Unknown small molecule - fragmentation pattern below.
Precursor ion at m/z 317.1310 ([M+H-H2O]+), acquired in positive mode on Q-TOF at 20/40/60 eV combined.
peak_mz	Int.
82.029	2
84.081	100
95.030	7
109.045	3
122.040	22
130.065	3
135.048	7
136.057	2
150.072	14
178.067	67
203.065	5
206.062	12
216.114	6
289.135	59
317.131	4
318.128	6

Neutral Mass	334.1329
Precursor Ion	C17H18FN2O3+
Fragments	289.135 C16H18FN2O2+; 206.062 C11H9FNO2+; 178.067 C10H9FNO+; 150.072 C9H9FN+; 135.048 C8H6FN+; 122.040 C7H5FN+; 95.030 C6H4F+; 84.081 C5H10N+
Neutral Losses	CO (carbon monoxide) to 289.135
Diagnostic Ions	109.045 = fluorobenzyl
Formula	C17H19FN2O4
Rdbe	9
Groups	carboxylic acid; amide; lactam; benzene ring; aryl fluoride
Smiles	CC(C(=O)O)N(C(=O)C1CCN(c2ccc(F)cc2)C1=O)C1CC1
Name	2-{N-cyclopropyl-1-[1-(4-fluorophenyl)-2-oxopyrrolidin-3-yl]formamido}propanoic acid
